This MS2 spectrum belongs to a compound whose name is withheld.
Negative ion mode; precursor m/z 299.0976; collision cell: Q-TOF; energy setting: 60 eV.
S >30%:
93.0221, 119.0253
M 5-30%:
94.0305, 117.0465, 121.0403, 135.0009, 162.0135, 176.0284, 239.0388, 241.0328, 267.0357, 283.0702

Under [M-H]-, neutral M equals 299.0976 + 1.0073 = 300.1049 Da.
10 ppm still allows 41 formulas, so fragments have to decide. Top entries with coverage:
C15H16N4OS +1.3 ppm, 98%
C12H17FN4O2S -2.5 ppm, 92%
C14H18ClFN2O2 +2.6 ppm, 93%
C13H18FN2O3P +3.2 ppm, 95%
C14H21ClN2OS -4.8 ppm, 94%
Fragment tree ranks C15H16N4OS first (+1.3 ppm, RDBE 10).
Assigned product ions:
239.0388 C12H7N4S-, loss of C3H8O
176.0284 C8H6N3S-, loss of C7H9NO
121.0403 C6H5N2O-, loss of C9H10N2S
119.0253 C6H3N2O-, loss of C9H12N2S
117.0465 C7H5N2-, loss of C8H10N2OS
Assign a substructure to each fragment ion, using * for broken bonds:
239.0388 *c1cncc(CNc2ncnc3sc(*)cc23)c1
176.0284 *Nc1ncnc2sc(CC)cc12
121.0403 *NCc1cncc(O*)c1
119.0253 *NCc1cncc(O*)c1
Solution: 6-ethyl-N-[(5-methoxypyridin-3-yl)methyl]thieno[2,3-d]pyrimidin-4-amine (C15H16N4OS), SMILES CCc1cc2c(NCc3cncc(OC)c3)ncnc2s1.
